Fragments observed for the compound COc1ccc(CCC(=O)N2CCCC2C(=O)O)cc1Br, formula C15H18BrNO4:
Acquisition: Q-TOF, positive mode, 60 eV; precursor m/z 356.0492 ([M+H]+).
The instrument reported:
70.0665,0.19 C4H8N+
77.0394,0.18 C6H5+
105.0342,0.32 C7H5O+
116.0715,0.15 C5H10NO2+
119.0507,0.03 C8H7O+
134.0737,0.05 C9H10O+
198.9762,1.00 C8H8BrO+
